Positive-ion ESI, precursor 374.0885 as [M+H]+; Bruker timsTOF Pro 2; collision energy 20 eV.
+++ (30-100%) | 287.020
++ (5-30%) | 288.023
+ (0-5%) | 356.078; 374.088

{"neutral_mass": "373.0805", "formula": "C16H15ClF3N3O2", "smiles": "Clc1cn(Cc2ccc(C(=O)NC3(CO)CC3)cc2)nc1C(F)(F)F", "name": "4-{[4-chloro-3-(trifluoromethyl)-1H-pyrazol-1-yl]methyl}-N-[1-(hydroxymethyl)cyclopropyl]benzamide"}
